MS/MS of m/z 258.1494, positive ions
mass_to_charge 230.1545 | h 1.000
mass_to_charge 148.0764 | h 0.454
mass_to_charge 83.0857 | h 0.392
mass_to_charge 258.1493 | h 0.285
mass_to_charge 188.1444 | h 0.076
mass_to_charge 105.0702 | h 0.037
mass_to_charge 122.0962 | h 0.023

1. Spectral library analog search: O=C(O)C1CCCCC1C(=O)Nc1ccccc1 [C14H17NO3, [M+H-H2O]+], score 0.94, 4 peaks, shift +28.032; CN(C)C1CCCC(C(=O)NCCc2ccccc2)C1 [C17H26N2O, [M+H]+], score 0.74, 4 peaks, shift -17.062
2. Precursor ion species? [M+H-H2O]+
3. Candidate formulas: C16H21NO3 (+2.0 ppm), C13H22FNO4 (-2.2 ppm), C11H22ClN5O (+5.1 ppm), C10H22N5O2P (+5.7 ppm); 9 CHNOPSFCl formulas within 10 ppm
4. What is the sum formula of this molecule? C16H21NO3
5. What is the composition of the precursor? C16H20NO2+
6. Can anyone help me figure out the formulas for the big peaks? 230.1545 C15H20NO+; 188.1444 C13H18N+; 148.0764 C9H10NO+; 105.0702 C8H9+; 83.0857 C6H11+
7. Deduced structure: Cc1cccc(NC(=O)CC2(C(=O)O)CCCC2)c1C
8. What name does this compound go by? 1-{[(2,3-dimethylphenyl)carbamoyl]methyl}cyclopentane-1-carboxylic acid
9. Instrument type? Bruker timsTOF Pro 2
10. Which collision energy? 20 eV
11. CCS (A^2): 163.3
